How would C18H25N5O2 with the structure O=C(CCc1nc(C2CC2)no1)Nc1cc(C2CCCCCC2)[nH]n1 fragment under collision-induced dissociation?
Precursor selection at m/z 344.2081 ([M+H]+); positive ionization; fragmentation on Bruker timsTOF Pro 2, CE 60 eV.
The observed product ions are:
strong (>30%): 216.150 [C13H18N3+] 180.150 [C10H18N3+] 84.056 [C3H6N3+]
medium (5-30%): 190.134 [C11H16N3+] 120.056 [C6H6N3+] 83.061 [C4H7N2+]
weak (<5%): 192.150 [C11H18N3+] 159.080 146.072 [C8H8N3+] 138.067 [C6H8N3O+] 109.041 [C5H5N2O+] 97.102 [C7H13+] 96.056 [C4H6N3+] 95.061 [C5H7N2+] 94.066 92.050 [C6H6N+] 82.030 [C4H4NO+] 81.045 [C4H5N2+] 80.050 77.039
Ion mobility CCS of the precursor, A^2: 191.6
